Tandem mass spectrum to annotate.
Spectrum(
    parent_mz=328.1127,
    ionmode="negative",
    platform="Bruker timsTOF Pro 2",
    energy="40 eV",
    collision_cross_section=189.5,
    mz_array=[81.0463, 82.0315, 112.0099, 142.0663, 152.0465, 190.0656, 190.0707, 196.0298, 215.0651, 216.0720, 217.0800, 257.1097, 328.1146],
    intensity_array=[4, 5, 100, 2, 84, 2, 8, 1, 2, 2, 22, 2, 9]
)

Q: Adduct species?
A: [M-H]-
Q: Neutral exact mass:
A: 329.1198
Q: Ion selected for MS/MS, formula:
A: C17H18N3O2S-
Q: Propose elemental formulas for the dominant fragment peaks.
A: 217.0800 C12H13N2S-; 190.0707 C11H12NS-; 112.0099 C4H4N2S-; 82.0315 C4H4NO-; 81.0463 C4H5N2-
Q: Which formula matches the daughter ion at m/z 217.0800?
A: C12H13N2S-
Q: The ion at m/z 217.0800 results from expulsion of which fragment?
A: C5H5NO2
Q: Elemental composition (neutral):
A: C17H19N3O2S
Q: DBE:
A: 10
Q: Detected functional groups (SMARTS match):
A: amide; lactam; benzene ring; thiazole
Q: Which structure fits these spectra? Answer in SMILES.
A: Cc1ccc(Cc2sc(NC(=O)C3CCC(=O)N3)nc2C)cc1
